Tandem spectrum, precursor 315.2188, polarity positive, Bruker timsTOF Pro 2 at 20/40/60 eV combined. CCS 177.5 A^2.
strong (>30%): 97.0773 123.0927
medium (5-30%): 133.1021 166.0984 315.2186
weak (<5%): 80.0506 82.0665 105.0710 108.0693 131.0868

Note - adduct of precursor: [M+H]+
Identify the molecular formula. C18H26N4O
Give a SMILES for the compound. Cc1ccc(C)c(C(C)NC(=O)NC(C)c2cn(C)nc2C)c1
So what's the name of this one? 3-[1-(1,3-dimethyl-1H-pyrazol-4-yl)ethyl]-1-[1-(2,5-dimethylphenyl)ethyl]urea
